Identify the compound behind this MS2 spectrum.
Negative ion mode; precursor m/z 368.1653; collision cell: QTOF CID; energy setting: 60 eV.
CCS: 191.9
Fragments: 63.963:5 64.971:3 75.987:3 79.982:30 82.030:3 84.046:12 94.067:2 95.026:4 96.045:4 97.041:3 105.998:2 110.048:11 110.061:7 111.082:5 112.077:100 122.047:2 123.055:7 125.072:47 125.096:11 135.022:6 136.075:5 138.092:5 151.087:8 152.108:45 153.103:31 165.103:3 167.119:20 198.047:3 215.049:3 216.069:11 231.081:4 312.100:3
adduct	[M-H]-
neutral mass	369.1722
fragments	153.103 C8H13N2O-, 152.108 C9H14NO-, 125.072 C6H9N2O-, 112.077 C6H10NO-, 79.982 H2NO2S-
formula	C17H27N3O4S
rdbe	6
smiles	O=C1CCC(NS(=O)(=O)C2CN(C(=O)C3CCCC3)C2)C2(CCC2)N1
